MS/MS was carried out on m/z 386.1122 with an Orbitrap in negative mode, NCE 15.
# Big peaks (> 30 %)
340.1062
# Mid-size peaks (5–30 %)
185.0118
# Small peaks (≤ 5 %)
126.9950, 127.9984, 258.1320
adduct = [M+HCOO]-
candidate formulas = C15H20ClN3O4 (-0.7 ppm), C11H18F3N5O2S (+2.0 ppm), C11H21FN3O6P (-3.5 ppm); 29 CHNOPSFCl formulas within 5 ppm
formula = C15H20ClN3O4
neutral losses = CH2O2 (formic acid from the adduct) to 340.1062
smiles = c1(C(=O)OC)ncc(NC(=O)NCC2CCCC(C)O2)cc1Cl
